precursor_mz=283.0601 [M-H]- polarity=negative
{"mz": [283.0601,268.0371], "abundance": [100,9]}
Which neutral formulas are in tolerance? C14H14F2O2S (-3.1 ppm), C16H12O5 (-3.9 ppm), C12H8F4N4 (-4.0 ppm), C9H17O8P (+4.5 ppm); 25 CHNOPSFCl formulas within 5 ppm
Which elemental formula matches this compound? C16H12O5
The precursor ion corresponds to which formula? C16H11O5-
Which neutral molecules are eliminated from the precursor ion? CH3 (a methyl radical) to 268.0371
Identify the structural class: O-methylated flavonoids
Annotated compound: Genkwanin
Structural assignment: COc1cc(O)c2c(=O)cc(-c3ccc(O)cc3)oc2c1
Isolated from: Salvia rosmarinus, Daphne genkwa and others
Which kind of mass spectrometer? Orbitrap ID-X
Collision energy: 20% (normalized)
